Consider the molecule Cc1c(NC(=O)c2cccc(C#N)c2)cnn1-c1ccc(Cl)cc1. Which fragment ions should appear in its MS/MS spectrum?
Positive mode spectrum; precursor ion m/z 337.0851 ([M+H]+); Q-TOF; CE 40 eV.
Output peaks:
strong (>30%): 130.029 102.034
medium (5-30%): 156.069 152.027
weak (<5%): 319.076 207.056 164.027 131.073 111.000
Collision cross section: 189.6
